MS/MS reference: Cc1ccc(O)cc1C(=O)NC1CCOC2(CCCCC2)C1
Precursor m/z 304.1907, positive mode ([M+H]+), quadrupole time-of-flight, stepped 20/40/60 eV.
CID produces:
{"mz": [67.055, 77.040, 79.055, 81.071, 91.055, 93.071, 107.050, 107.086, 109.066, 109.102, 135.045, 135.118, 152.071, 153.128, 208.098, 304.191],
 "intensity": [5, 27, 19, 9, 18, 17, 46, 13, 23, 9, 100, 25, 63, 34, 30, 44],
 "annotation": ["C5H7+", "C6H5+", "C6H7+", "C6H9+", "C7H7+", "C7H9+", "C7H7O+", "C8H11+", "C7H9O+", "C8H13+", "C8H7O2+", "C10H15+", "C8H10NO2+", "C10H17O+", "C11H14NO3+", "C18H26NO3+"]}
